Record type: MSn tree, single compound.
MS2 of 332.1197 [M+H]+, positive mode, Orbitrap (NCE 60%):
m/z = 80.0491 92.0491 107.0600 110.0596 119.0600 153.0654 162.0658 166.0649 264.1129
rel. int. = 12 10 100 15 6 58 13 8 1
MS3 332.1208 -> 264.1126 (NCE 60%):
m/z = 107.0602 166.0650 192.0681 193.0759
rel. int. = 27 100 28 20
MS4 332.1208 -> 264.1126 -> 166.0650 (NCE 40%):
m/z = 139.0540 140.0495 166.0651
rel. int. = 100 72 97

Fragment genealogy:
C17H16F2N3O2+ -(CH2F2O)-> C16H14N3O+
- Provide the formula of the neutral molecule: C17H15F2N3O2
- Structure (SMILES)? CC(NC(=O)c1ccc2cncn2c1)c1cccc(OC(F)F)c1
